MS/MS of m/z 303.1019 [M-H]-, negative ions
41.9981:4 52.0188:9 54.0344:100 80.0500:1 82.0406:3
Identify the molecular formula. C15H17ClN4O
MS2 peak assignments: 82.0406 C3H4N3-, 41.9981 CNO-
Structural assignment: Cn1nncc1C(=O)NC(c1ccc(Cl)cc1)C1CCC1
Instrument: Orbitrap ID-X
Energy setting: NCE 60%
